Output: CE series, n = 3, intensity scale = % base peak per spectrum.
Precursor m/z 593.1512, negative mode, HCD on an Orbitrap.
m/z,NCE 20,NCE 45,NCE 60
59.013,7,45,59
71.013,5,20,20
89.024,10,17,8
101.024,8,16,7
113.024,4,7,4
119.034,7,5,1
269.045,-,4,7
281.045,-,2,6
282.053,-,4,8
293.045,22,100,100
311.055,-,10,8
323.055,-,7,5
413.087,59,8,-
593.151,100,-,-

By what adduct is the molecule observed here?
[M-H]-
Major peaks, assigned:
413.087 C21H17O9-, 293.045 C17H9O5-, 101.024 C4H5O3-, 89.024 C3H5O3-, 71.013 C3H3O2-, 59.013 C2H3O2-
What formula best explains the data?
C27H30O15
Name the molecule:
Meloside A
Elucidated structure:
O=c1cc(-c2ccc(O)cc2)oc2cc(O)c(C3OC(CO)C(O)C(O)C3OC3OC(CO)C(O)C(O)C3O)c(O)c12
What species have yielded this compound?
Cucumis sativus, Cucumis melo
